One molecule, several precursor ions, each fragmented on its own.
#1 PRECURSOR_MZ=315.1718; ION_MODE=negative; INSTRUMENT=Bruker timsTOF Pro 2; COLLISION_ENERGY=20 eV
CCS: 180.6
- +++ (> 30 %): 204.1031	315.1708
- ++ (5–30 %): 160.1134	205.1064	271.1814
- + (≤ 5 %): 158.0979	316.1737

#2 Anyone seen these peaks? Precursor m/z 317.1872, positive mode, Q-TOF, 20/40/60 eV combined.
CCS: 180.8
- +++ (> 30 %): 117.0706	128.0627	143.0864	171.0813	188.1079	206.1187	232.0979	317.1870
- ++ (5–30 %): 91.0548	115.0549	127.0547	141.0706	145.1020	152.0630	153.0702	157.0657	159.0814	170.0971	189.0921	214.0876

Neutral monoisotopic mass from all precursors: 316.1791 from 315.1718 as [M-H]-; 316.1799 from 317.1872 as [M+H]+.
Formula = C18H24N2O3
Fragments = from the [M-H]- precursor, 271.1814 C17H23N2O-, 204.1031 C12H14NO2-, 160.1134 C11H14N-, 158.0979 C11H12N-
Smiles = c1(C(=O)O)ccccc1C1CCN(C(=O)NCC2CC2C)CC1
Name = 2-(1-{[(2-methylcyclopropyl)methyl]carbamoyl}piperidin-4-yl)benzoic acid
